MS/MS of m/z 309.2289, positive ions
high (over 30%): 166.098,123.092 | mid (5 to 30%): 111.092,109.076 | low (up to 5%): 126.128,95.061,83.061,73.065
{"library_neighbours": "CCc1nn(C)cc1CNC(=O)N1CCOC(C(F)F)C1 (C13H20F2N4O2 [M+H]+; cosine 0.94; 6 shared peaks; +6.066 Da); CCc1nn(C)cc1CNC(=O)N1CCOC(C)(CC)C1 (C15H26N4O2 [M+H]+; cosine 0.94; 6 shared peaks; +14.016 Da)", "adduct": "[M+H]+", "neutral_mass": "308.2212", "candidate_formulas": "C9H28N10S (-0.9 ppm), C16H28N4O2 (+1.3 ppm), C11H29ClN8 (+4.1 ppm), C14H33N2O3P (-4.1 ppm), C15H33ClN2O2 (-4.6 ppm); 10 CHNOPSFCl formulas within 10 ppm", "formula": "C16H28N4O2", "precursor_ion": "C16H29N4O2+", "name": "N-[(3-ethyl-1-methyl-1H-pyrazol-4-yl)methyl]-2,2,6,6-tetramethylmorpholine-4-carboxamide", "smiles": "CCc1nn(C)cc1CNC(=O)N1CC(C)(C)OC(C)(C)C1", "instrument": "Bruker timsTOF Pro 2", "collision_energy": "40 eV", "ccs": "184.3"}
